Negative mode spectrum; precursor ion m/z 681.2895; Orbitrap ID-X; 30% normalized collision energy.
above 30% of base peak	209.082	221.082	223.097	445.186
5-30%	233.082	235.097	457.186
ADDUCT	[M-H]-
NEUTRAL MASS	682.2989
FORMULA	C37H46O12
FRAGMENTS	445.186 C24H29O8-, 221.082 C12H13O4-, 209.082 C11H13O4-
GROUPS	ketone, phenol, methoxy, benzene ring
NAME	Agrimol B
SMILES	CCCC(=O)c1c(O)c(Cc2c(O)c(Cc3c(O)c(C)c(OC)c(C(=O)CCC)c3O)c(O)c(C(=O)C(C)CC)c2O)c(O)c(C)c1OC
